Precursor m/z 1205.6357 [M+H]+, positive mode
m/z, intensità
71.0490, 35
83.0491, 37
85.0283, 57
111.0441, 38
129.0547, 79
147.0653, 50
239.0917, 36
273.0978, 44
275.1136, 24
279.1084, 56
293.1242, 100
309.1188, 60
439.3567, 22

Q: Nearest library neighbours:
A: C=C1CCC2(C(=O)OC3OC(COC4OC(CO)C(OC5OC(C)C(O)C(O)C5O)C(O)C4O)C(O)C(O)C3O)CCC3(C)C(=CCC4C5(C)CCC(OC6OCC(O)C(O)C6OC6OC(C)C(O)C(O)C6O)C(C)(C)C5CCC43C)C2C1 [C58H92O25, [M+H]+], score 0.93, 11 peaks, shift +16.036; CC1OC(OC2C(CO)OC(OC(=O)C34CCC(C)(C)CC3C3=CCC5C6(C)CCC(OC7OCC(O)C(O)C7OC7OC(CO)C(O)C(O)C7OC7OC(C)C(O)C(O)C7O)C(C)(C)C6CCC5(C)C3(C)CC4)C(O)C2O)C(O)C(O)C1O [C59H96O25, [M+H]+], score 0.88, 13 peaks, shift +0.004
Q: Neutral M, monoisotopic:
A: 1204.6241
Q: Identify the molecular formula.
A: C59H96O25
Q: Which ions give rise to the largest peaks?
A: 309.1188 C12H21O9+; 293.1242 C12H21O8+; 279.1084 C11H19O8+; 273.0978 C12H17O7+; 147.0653 C6H11O4+; 129.0547 C6H9O3+; 111.0441 C6H7O2+; 85.0283 C4H5O2+
Q: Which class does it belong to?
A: Lipids and lipid-like molecules > Prenol lipids
Q: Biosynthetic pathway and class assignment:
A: Terpenoids; Triterpenoids
Q: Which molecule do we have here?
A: Cussosaponin C
Q: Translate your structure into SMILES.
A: C=C(C)C1CCC2(C(=O)OC3OC(COC4OC(CO)C(OC5OC(C)C(O)C(O)C5O)C(O)C4O)C(O)C(O)C3O)CCC3(C)C(CCC4C5(C)CCC(OC6OCC(O)C(O)C6OC6OC(C)C(O)C(O)C6O)C(C)(C)C5CCC43C)C12
Q: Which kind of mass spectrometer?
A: Orbitrap ID-X
Q: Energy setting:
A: stepped or merged NCE 15/20/60
